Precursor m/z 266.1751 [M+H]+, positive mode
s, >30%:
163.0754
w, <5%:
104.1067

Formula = C15H23NO3
Fragments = 163.0754 C10H11O2+
Rdbe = 5
Smiles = CC(NCC(O)C(C)C)c1ccc2c(c1)OCCO2
Instrument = Orbitrap ID-X
Collision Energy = NCE 20
